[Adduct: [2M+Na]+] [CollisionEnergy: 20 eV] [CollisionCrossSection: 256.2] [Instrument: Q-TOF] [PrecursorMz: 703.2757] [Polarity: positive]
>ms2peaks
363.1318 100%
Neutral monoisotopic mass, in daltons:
340.1423
What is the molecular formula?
C19H20N2O4
Assigned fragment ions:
363.1318 C19H20N2NaO4+
